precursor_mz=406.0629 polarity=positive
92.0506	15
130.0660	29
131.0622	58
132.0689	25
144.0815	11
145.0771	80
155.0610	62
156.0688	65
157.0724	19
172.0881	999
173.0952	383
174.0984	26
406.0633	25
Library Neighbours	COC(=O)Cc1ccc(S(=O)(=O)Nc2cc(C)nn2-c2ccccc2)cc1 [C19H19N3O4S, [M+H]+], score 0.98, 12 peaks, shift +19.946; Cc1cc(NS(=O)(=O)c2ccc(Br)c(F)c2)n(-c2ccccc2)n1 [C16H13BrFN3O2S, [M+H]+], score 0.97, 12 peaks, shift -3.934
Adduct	[M+H]+
Formula	C18H16ClN3O4S
Precursor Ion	C18H17ClN3O4S+
Smiles	COC(=O)c1ccc(S(=O)(=O)Nc2cc(C)nn2-c2ccccc2)cc1Cl
Name	methyl 2-chloro-4-[(3-methyl-1-phenyl-1H-pyrazol-5-yl)sulfamoyl]benzoate
Instrument	Bruker timsTOF Pro 2
Collision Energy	40 eV
Ccs	191.7
